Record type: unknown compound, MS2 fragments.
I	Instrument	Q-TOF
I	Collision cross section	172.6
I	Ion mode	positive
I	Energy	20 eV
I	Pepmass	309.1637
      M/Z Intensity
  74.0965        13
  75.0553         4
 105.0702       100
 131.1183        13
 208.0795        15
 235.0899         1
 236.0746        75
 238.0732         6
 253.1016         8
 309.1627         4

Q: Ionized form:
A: [M+H]+
Q: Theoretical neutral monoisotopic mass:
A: 308.1558
Q: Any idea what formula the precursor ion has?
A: C16H25N2O2S+
Q: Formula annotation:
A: C16H24N2O2S
Q: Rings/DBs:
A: 6
Q: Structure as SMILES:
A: Cc1cccc(CSCC(=O)NCC(=O)NC(C)(C)C)c1
